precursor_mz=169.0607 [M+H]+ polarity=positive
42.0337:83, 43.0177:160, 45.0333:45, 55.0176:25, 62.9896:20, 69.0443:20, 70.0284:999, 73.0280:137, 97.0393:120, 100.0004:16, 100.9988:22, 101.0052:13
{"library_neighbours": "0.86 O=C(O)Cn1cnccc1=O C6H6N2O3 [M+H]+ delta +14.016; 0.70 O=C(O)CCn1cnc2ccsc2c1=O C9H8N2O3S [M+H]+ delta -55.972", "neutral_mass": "168.0535", "candidate_formulas": "C7H8N2O3 (-0.4 ppm), C5H10F2N2S (+0.9 ppm)", "formula": "C7H8N2O3", "fragments": "97.0393 C4H5N2O+; 73.0280 C3H5O2+; 43.0177 C2H3O+", "groups": "carboxylic acid, pyrimidine", "smiles": "c1(=O)ccncn1CCC(=O)O", "instrument": "Orbitrap ID-X", "collision_energy": "NCE 60%"}
